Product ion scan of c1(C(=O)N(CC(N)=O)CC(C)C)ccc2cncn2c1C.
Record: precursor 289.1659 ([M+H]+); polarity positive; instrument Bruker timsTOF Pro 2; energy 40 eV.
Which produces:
104.050[20]
106.066[11]
131.061[84]
132.046[7]
133.052[6]
133.075[5]
159.056[100]
289.166[5]
